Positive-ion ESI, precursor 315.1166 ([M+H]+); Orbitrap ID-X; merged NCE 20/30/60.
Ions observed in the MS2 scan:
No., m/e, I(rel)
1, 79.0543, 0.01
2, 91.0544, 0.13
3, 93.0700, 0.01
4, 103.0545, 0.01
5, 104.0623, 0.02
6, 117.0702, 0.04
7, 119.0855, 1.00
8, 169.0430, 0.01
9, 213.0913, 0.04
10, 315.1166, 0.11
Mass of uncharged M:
314.1089
Formula, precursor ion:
C17H19N2O2S+
Exercise: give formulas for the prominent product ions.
119.0855 C9H11+; 117.0702 C9H9+; 91.0544 C7H7+
Give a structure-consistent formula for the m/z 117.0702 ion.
C9H9+
How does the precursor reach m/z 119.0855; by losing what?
C8H8N2O2S
Characteristic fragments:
91.0544 = benzyl/tropylium
What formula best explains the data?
C17H18N2O2S
DBE:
10
Substructure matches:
amide; thioether; benzene ring; furan
Structure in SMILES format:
Cc1ccc(C)c(CSC2=NCCN2C(=O)c2ccco2)c1
